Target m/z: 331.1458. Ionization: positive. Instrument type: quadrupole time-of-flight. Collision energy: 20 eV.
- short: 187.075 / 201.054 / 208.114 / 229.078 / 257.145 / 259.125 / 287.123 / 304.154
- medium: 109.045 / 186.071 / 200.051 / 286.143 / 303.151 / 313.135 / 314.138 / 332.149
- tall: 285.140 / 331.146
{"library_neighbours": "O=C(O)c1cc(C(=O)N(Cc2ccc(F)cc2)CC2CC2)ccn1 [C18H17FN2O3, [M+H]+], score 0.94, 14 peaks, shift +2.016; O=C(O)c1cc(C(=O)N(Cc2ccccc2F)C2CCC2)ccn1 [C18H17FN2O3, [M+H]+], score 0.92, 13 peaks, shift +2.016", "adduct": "[M+H]+", "formula": "C18H19FN2O3", "smiles": "CC(C)CN(Cc1ccccc1F)C(=O)c1cc(C(=O)O)ccn1"}
